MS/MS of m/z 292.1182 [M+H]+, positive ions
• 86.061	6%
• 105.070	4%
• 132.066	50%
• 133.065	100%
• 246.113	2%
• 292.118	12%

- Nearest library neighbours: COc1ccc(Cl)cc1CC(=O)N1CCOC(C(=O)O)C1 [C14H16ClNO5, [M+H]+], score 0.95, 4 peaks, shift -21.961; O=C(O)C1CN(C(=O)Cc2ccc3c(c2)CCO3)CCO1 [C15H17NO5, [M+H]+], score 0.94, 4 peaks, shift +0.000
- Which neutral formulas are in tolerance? C15H17NO5 (+0.9 ppm), C13H19F2NO2S (+1.6 ppm), C10H18ClF4N3 (-5.5 ppm); 27 CHNOPSFCl formulas within 10 ppm
- Suggest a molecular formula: C15H17NO5
- What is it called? 4-(3,4-dihydro-2H-1-benzopyran-4-carbonyl)morpholine-3-carboxylic acid
- Structure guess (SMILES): O=C(O)C1COCCN1C(=O)C1CCOc2ccccc21
- Which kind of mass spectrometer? Bruker timsTOF Pro 2
- CE: 20 eV
- CCS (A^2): 160.9
